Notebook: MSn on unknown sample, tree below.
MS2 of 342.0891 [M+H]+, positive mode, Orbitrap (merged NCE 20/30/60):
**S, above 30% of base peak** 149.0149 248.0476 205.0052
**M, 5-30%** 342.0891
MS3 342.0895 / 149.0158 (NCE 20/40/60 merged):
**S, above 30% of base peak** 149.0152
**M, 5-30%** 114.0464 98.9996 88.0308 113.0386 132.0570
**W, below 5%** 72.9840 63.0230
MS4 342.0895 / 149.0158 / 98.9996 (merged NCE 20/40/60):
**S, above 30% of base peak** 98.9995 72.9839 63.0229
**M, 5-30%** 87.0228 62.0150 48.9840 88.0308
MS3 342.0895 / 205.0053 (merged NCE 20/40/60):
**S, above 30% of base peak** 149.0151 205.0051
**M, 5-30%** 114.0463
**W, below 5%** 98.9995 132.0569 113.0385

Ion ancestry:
C19H17ClNO3+, minus C10H11NO3 gives C9H6Cl+, minus C4H2 gives C5H4Cl+
C19H17ClNO3+, minus C8H11NO gives C11H6ClO2+
What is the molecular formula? C19H16ClNO3. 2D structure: c1cc(-c2ccc(Cl)cc2)oc1C(=O)NCCOc1ccccc1.
